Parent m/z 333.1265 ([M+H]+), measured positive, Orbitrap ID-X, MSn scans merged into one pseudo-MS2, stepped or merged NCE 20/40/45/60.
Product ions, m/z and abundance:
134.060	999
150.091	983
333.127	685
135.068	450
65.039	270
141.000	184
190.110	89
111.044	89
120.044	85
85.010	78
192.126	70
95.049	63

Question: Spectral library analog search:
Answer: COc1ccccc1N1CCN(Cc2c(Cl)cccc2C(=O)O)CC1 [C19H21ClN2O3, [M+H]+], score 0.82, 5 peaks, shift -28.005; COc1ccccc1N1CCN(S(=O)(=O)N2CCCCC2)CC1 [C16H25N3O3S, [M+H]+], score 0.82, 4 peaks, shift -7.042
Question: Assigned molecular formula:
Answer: C17H20N2O3S
Question: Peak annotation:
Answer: 150.091 C9H12NO+, 141.000 C6H5O2S+, 135.068 C8H9NO+, 134.060 C8H8NO+, 65.039 C5H5+
Question: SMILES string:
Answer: COc1ccccc1N1CCN(Cc2ccsc2C(=O)O)CC1
